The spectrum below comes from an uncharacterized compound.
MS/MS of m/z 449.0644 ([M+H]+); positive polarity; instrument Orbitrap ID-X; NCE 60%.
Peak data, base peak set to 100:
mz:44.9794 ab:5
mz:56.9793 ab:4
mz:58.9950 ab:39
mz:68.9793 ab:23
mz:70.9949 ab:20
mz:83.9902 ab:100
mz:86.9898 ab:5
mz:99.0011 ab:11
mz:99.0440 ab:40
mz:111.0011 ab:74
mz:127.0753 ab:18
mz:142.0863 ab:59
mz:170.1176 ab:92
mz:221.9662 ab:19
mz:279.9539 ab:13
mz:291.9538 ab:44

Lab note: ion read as [M+H]+, so M = 449.0644 - 1.0073 = 448.0571 Da.
Allowing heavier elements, C19H21BrN4O2S fits at +0.6 ppm (RDBE 11).
Peak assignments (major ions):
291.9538 C11H7BrN3S+, loss of C8H15NO2
170.1176 C9H16NO2+, loss of C10H6BrN3S
142.0863 C7H12NO2+, loss of C12H10BrN3S
127.0753 C7H11O2+, loss of C12H11BrN4S
99.0440 C5H7O2+, loss of C14H15BrN4S
Here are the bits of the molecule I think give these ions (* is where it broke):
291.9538 *Cc1cn2c(-c3ccc(Br)cc3)nnc2s1
170.1176 *CN1CCCC(C(=O)OCC)C1
Structure: N1(Cc2cn3c(-c4ccc(Br)cc4)nnc3s2)CCCC(C(=O)OCC)C1 (C19H21BrN4O2S).
